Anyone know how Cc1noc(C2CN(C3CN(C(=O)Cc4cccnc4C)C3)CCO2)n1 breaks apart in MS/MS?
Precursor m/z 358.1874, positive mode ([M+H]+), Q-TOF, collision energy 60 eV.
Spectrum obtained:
77.0393: 5% <C6H5+> / 83.0249: 5% <C3H3N2O+> / 98.0605: 6% <C5H8NO+> / 106.0654: 82% <C7H8N+> / 107.0732: 100% <C7H9N+> / 133.0763: 5% <C8H9N2+> / 134.0605: 40% <C8H8NO+> / 163.0870: 9% <C9H11N2O+>
